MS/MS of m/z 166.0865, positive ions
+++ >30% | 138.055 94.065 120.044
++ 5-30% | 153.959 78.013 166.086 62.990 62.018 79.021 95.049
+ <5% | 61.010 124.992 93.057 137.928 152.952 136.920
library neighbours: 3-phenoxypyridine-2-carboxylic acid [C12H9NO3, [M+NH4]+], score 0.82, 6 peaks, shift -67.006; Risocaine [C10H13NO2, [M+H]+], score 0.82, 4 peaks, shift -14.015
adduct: [M+H]+
formula: C9H11NO2
fragments: 138.055 C7H8NO2+; 120.044 C7H6NO+; 95.049 C6H7O+; 94.065 C6H8N+
smiles: CCOC(=O)c1ccc(N)cc1
name: benzocaine
instrument: Orbitrap ID-X
collision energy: NCE 30
